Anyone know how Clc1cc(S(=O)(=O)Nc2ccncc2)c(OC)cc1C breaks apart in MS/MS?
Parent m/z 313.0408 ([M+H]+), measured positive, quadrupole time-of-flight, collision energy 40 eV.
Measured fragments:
ms2 <- data.frame(mz = c(67.0416, 89.0384, 91.0542, 93.0449, 94.0526, 107.0494, 108.0569, 125.0156, 127.0307, 140.0031, 143.0266, 157.0074, 171.0213, 233.0476),
  intensity = c(17, 6, 39, 22, 100, 7, 8, 55, 9, 8, 8, 23, 10, 15),
  annotation = c(NA, "C7H5+", "C7H7+", "C5H5N2+", "C5H6N2+", "C7H7O+", NA, "C7H6Cl+", "C7H8Cl+", "C5H4N2OS+", "C7H8ClO+", "C5H5N2O2S+", NA, NA))
Ion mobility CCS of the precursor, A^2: 172.7
